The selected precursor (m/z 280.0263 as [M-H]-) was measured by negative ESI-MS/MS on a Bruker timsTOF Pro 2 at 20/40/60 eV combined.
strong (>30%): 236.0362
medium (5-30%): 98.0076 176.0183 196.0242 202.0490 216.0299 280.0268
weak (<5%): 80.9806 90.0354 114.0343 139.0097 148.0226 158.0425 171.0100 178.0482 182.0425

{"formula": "C10H10F3NO3S", "precursor_ion": "C10H9F3NO3S-", "rdbe": "5", "smiles": "FC(F)(F)C(C)CC(=O)Nc1cc(C(=O)O)cs1"}
